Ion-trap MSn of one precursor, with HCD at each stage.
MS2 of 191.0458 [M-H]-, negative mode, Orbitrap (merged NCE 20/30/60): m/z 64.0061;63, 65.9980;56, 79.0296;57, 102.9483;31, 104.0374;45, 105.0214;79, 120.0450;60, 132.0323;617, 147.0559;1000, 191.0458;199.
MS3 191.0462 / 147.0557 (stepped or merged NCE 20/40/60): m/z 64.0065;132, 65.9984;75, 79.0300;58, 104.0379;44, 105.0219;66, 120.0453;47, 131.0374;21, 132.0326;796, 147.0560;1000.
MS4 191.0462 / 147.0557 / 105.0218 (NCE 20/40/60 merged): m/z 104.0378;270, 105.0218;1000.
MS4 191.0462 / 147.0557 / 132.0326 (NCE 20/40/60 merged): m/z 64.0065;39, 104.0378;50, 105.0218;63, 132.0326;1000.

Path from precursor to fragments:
C9H7N2O3-, minus CO2 gives C8H7N2O-, minus C2H4N gives C6H3NO-
C9H7N2O3-, minus CO2 gives C8H7N2O-, minus CH3 gives C7H4N2O-
{"formula": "C9H8N2O3", "smiles": "c1(O)cc(C(=O)O)cc2c1cnn2C"}
